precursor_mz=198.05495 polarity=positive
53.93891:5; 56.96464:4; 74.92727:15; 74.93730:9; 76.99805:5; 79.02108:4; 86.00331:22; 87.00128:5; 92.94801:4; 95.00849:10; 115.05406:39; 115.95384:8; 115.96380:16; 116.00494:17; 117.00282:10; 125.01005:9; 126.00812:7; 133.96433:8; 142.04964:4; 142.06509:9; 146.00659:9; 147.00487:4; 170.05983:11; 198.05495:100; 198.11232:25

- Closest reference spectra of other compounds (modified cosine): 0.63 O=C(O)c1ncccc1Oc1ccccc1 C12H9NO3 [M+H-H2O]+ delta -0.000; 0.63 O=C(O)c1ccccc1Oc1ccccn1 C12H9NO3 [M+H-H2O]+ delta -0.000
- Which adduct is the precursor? [M+H-H2O]+
- State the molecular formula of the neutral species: C12H9NO3
- Give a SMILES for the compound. O=C(O)c1ccncc1Oc1ccccc1
- Putative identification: 3-phenoxypyridine-4-carboxylic acid
- Which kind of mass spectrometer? Orbitrap ID-X
- Collision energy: NCE 20/45/60 merged
